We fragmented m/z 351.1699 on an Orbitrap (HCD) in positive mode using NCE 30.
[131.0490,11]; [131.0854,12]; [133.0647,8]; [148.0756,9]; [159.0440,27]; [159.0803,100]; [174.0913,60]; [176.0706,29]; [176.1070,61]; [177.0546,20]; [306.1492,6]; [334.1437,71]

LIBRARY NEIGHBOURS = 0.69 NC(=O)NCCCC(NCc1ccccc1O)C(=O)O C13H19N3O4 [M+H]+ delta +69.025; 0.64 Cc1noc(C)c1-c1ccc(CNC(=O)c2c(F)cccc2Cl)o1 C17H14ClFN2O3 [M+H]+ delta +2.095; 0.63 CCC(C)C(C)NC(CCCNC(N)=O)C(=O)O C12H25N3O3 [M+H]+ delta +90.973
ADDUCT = [M+H]+
FORMULA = C21H22N2O3
GROUPS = amide, phenol, benzene ring
SMILES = NC(=O)c1ccccc1CCC(=O)N1Cc2ccc(O)cc2C2(CC2)C1
